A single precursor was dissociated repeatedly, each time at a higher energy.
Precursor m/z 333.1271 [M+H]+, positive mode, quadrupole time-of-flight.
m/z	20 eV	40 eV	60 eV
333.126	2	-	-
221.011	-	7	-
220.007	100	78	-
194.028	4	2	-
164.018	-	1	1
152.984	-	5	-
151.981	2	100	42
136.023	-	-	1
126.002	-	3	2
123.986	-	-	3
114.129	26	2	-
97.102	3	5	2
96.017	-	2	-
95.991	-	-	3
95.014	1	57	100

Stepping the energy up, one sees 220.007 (C10H6NO3S+) lose its lead to 95.014 (C5H3O2+).
FRAGMENTS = 220.007 C10H6NO3S+, 151.981 C6H2NO2S+, 114.129 C7H16N+, 95.014 C5H3O2+
FORMULA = C17H20N2O3S
SMILES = c1(C(=O)NC2CCC(C)CC2)sccc1NC(=O)c1ccoc1
